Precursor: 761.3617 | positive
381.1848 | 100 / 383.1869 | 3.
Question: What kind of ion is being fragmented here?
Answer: [2M+H]+
Question: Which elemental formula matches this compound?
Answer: C19H28N2O4S
Question: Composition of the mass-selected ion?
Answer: C38H57N4O8S2+
Question: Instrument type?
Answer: Bruker timsTOF Pro 2
Question: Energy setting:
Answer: 20 eV
Question: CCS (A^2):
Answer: 283.0
